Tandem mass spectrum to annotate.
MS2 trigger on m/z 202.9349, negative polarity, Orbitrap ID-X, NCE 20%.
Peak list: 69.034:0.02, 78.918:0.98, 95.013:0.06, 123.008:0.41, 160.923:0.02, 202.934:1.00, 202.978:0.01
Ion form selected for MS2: [M-H]-
Best-fit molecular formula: C6H5BrO3
Annotated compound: 2-bromobenzene-1,3,5-triol
Translate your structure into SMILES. Oc1cc(O)c(Br)c(O)c1
